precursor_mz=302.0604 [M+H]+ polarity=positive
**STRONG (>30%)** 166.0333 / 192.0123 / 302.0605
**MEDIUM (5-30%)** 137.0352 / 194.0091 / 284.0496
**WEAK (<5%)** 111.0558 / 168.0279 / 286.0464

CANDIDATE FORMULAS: C14H11N3O3S (+3.4 ppm), C11H9F2N3O5 (+7.0 ppm), C11H15N3O3S2 (-7.8 ppm); 54 CHNOPSFCl formulas within 10 ppm
FORMULA: C14H11N3O3S
RDBE: 11
GROUPS: amide; pyridine; furan; thiazole
SMILES: c1(-c2nc(C(=O)Nc3ncccc3O)c(C)s2)ccco1
NAME: 2-(furan-2-yl)-N-(3-hydroxypyridin-2-yl)-5-methyl-1,3-thiazole-4-carboxamide
INSTRUMENT: Bruker timsTOF Pro 2
COLLISION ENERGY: 20 eV
CCS: 168.0
